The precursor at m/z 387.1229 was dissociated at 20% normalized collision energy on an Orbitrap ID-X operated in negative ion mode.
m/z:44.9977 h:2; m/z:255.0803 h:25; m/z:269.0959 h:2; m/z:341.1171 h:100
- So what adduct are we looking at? [M+HCOO]-
- Formula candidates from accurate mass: C13H24F2N2O2S2 (-0.1 ppm), C15H22N2O5S (-0.7 ppm), C16H24ClN2O2P (-5.0 ppm); 38 CHNOPSFCl formulas within 5 ppm
- Give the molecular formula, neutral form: C15H22N2O5S
- formula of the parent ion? C16H23N2O7S-
- Double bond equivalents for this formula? 6
- In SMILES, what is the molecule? COc1ccc(C)cc1S(=O)(=O)N1CCN(CCC(=O)O)CC1
